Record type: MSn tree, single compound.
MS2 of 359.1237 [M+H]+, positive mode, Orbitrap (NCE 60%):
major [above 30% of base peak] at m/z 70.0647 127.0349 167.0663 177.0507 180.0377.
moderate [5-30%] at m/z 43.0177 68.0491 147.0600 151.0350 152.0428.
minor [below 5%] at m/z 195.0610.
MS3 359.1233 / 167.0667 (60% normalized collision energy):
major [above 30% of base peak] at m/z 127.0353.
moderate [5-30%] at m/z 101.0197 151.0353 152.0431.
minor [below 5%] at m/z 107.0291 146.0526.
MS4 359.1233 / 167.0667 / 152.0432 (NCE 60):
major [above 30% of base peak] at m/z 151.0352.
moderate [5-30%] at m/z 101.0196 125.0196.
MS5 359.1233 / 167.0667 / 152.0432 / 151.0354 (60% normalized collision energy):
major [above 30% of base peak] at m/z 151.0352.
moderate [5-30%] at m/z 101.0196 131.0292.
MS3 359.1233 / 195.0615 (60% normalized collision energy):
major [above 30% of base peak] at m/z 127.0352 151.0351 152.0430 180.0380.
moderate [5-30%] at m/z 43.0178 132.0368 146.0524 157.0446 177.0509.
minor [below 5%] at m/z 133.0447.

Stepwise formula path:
C16H21F2N2O3S+, minus C6H12N2O3S gives C10H9F2+, minus CH3 gives C9H6F2+, minus H gives C9H5F2+
C16H21F2N2O3S+, minus C5H12N2O2S gives C11H9F2O+
Formula	C16H20F2N2O3S
Smiles	CC1(c2ccc(F)c(F)c2)CC1C(=O)NC1CC(NS(C)(=O)=O)C1
